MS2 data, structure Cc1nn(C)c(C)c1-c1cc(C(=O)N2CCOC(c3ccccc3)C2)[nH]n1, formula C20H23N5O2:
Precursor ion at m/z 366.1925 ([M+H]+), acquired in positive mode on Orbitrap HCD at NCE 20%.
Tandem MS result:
107.0488:4[C7H7O+] 146.0960:31[C10H12N+] 164.1069:10[C10H14NO+] 203.0928:16[C10H11N4O+] 221.1032:59 246.1348:77[C12H16N5O+] 247.1191:7[C12H15N4O2+] 295.1552:5 366.1919:100[C20H24N5O2+]
